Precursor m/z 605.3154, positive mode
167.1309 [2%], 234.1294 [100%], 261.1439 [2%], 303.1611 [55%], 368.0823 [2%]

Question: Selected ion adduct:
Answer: [2M+H]+
Question: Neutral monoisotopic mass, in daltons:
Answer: 302.1543
Question: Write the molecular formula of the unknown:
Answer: C16H19FN4O
Question: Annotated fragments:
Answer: 303.1611 C16H20FN4O+, 234.1294 C14H17FNO+
Question: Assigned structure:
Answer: c1cc(CC(=O)N2CCCCC2Cn2ccnn2)ccc1F
Question: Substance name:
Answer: 2-(4-fluorophenyl)-1-{2-[(1H-1,2,3-triazol-1-yl)methyl]piperidin-1-yl}ethan-1-one
Question: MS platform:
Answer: Bruker timsTOF Pro 2
Question: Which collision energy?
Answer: 20 eV
Question: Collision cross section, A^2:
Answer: 230.7
